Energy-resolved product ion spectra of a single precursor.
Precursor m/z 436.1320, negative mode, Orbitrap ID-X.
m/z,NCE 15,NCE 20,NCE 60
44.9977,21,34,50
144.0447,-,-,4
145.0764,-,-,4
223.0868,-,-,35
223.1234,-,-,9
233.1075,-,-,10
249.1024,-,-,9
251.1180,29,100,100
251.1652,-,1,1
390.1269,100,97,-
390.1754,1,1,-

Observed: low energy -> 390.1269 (C22H20N3O2S-) base peak; high energy -> 251.1180 (C16H15N2O-) base peak.
1. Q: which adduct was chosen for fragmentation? [M+HCOO]-
2. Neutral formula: C22H21N3O2S
3. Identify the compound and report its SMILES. O=C(NCc1cccs1)Nc1ccc2c(c1)N(C(=O)c1ccccc1)CCC2
